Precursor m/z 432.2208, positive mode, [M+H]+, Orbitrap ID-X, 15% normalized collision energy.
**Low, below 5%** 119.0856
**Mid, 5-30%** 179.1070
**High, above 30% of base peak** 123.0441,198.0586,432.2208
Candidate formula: C24H33NO4S. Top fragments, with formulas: 198.0586 C9H12NO2S+; 179.1070 C11H15O2+; 123.0441 C7H7O2+. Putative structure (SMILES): CC(C)(C)Oc1cc(CCC(C)(C)N2Cc3ccc(S(C)(=O)=O)cc3C2)ccc1O.
